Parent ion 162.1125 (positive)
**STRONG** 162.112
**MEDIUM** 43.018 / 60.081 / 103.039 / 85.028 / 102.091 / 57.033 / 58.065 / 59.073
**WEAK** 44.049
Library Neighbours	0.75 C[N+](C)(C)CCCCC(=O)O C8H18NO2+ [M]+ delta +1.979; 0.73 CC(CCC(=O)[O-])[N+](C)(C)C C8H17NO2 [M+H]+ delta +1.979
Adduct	[M]+
Formula	C7H16NO3+
Fragments	103.039 C4H7O3+, 102.091 C5H12NO+, 85.028 C4H5O2+, 60.081 C3H10N+, 59.073 C3H9N+, 58.065 C3H8N+, 57.033 C3H5O+, 43.018 C2H3O+
Neutral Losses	C3H9N (trimethylamine) to 103.039; C2H4O2 (acetic acid) to 102.091
Diagnostic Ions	85.028 = acylcarnitine marker; 60.081 = protonated trimethylamine; 58.065 = dimethyliminium
Np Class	Fatty acids; Fatty esters; Fatty acyl carnitines
Smiles	C[N+](C)(C)CC(O)CC(=O)O
Name	L-carnitine
Reported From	Homo sapiens, Caenorhabditis elegans
Instrument	Orbitrap ID-X
Collision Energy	NCE 20/45/60 merged
